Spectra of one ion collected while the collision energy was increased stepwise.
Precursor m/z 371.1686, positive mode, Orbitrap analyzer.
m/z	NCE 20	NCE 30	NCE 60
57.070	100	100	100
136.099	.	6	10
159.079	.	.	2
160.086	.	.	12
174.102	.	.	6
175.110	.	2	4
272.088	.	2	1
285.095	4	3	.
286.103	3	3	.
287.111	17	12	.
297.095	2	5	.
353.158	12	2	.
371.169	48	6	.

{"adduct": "[M+H]+", "fragments": "353.158 C17H20F3N4O+, 287.111 C12H14F3N4O+, 57.070 C4H9+", "formula": "C17H21F3N4O2", "smiles": "n1nc(C(F)(F)F)oc1Cc1cc(N(C)C)ccc1NC(=O)C(C)(C)C"}
